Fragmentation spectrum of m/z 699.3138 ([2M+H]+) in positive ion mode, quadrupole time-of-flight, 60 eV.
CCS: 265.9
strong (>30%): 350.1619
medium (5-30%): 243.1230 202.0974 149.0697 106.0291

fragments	350.1619 C19H20N5O2+, 243.1230 C13H15N4O+, 202.0974 C11H12N3O+, 149.0697 C8H9N2O+, 106.0291 C6H4NO+
formula	C19H19N5O2
rdbe	13
smiles	C(c1ccccc1)n1cnc(C2COCCN2C(=O)c2ccncc2)n1
